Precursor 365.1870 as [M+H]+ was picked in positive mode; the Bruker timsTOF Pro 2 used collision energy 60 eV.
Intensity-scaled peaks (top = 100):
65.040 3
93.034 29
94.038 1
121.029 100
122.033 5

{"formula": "C22H24N2O3", "smiles": "CC(=O)N1CCCN(C(=O)c2ccc(OCC3CC3)cc2)c2ccccc21"}
